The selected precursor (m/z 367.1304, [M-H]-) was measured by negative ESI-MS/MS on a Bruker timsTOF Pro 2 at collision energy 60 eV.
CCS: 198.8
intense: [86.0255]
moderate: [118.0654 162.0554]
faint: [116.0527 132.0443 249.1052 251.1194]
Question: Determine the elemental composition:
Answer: C20H20N2O5
Question: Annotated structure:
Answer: CC(=O)OCCc1cccc(NC(=O)c2cccc(N3CCOC3=O)c2)c1
Question: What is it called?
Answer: 2-{3-[3-(2-oxo-1,3-oxazolidin-3-yl)benzamido]phenyl}ethyl acetate
